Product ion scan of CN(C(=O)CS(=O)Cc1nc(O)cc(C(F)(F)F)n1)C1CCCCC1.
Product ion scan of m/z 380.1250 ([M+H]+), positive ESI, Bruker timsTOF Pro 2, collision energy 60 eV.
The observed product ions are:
[74.060,59.7]
[83.086,67.8]
[87.986,29.2]
[88.970,30.1]
[102.002,76.1]
[112.113,28.4]
[120.012,41.9]
[138.017,100.0]
[163.012,32.5]
[165.028,68.4]
[176.993,33.4]
[181.004,25.6]
[206.055,60.9]
[206.983,28.5]
[221.000,35.9]
[224.994,40.7]
CCS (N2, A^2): 179.6
